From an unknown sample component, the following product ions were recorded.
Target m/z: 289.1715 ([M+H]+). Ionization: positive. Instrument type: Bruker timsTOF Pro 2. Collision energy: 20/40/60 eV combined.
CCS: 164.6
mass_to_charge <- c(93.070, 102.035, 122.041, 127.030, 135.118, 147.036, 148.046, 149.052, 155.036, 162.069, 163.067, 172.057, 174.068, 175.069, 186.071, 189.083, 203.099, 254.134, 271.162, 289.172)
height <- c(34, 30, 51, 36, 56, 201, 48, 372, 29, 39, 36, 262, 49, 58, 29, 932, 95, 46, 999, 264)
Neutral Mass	288.1638
Precursor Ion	C17H22FN2O+
Fragments	271.162 C17H20FN2+, 203.099 C12H12FN2+, 189.083 C11H10FN2+, 175.069 C10H8FN2+, 172.057 C11H7FN+, 149.052 C8H6FN2+, 147.036 C8H4FN2+, 122.041 C7H5FN+
Neutral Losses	H2O (water) to 271.162
Formula	C17H21FN2O
Rdbe	8
Groups	alcohol; aniline nitrogen; nitrile; benzene ring; pyrrolidine; aryl fluoride
Smiles	N#Cc1c(F)cccc1N1CCCC1C1CCCCC1O
Name	2-fluoro-6-[2-(2-hydroxycyclohexyl)pyrrolidin-1-yl]benzonitrile
